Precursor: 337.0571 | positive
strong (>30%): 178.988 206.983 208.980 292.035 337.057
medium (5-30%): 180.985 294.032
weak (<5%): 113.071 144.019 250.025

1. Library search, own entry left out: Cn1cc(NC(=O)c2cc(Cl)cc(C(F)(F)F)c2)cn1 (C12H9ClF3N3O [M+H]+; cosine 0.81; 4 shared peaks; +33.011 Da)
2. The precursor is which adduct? [M+H]+
3. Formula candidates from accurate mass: C9H13F4N2O5P (0.0 ppm), C22H6F2N2 (-0.2 ppm), C16H16O4S2 (+2.4 ppm), C13H12ClF3N2O3 (+2.9 ppm), C12H20Cl2F2O2S (-9.2 ppm); 114 CHNOPSFCl formulas within 10 ppm
4. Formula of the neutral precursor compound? C13H12ClF3N2O3
5. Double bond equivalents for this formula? 7
6. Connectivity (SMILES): NC(=O)C1CN(C(=O)c2cc(Cl)cc(C(F)(F)F)c2)CCO1
7. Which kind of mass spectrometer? Bruker timsTOF Pro 2
8. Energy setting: 20/40/60 eV combined
9. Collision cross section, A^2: 171.4
